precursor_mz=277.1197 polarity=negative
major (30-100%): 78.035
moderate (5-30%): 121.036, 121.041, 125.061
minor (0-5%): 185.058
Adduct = [M-H]-
Formula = C14H18N2O4
Precursor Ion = C14H17N2O4-
Fragments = 125.061 C7H9O2-, 121.041 C6H5N2O-, 78.035 C5H4N-
Smiles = O=C(NCC(C(=O)O)C1CCOCC1)c1ccncc1
Instrument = Bruker timsTOF Pro 2
Collision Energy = 60 eV
Ccs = 166.8
